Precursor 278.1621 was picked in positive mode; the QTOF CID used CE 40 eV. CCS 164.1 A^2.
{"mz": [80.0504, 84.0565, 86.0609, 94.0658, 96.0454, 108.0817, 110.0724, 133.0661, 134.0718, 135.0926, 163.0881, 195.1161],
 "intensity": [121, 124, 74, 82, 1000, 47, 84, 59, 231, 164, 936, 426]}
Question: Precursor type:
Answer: [M+H]+
Question: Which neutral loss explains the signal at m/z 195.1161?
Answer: C3H5N3
Question: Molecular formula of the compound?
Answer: C13H19N5O2
Question: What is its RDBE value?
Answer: 7
Question: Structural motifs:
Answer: methoxy, tertiary amine, pyrrolidine
Question: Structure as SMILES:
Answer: COC1CC(c2nc(C)n[nH]2)N(Cc2cc(C)no2)C1
